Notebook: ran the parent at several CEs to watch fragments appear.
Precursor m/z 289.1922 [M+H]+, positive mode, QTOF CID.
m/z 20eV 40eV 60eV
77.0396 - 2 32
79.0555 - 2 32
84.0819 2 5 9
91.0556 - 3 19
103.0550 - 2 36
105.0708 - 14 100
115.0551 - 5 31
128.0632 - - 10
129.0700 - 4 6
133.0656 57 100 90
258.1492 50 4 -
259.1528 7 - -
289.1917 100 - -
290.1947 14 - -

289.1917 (C17H25N2O2+) is most intense at low collision energy but is overtaken by 105.0708 (C8H9+) at high collision energy.
Formula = C17H24N2O2
Smiles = C1CCC(CNC)N1C(=O)CC1OCCc2ccccc21
